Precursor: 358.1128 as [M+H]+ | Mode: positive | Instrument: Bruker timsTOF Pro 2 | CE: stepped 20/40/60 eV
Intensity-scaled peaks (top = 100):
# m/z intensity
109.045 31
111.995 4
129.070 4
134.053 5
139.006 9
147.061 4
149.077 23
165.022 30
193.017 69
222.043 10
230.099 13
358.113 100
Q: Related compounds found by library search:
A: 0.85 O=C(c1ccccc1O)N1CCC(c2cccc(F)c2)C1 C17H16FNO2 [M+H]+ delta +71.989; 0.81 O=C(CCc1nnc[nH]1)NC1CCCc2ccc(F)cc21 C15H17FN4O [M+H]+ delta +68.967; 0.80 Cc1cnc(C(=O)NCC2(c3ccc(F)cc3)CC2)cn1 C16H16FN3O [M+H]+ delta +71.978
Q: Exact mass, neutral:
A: 357.1044
Q: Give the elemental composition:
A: C19H17ClFN3O
Q: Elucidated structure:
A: O=c1cc(CN2CCCC2c2ccc(F)cc2)nc2ccc(Cl)cn12
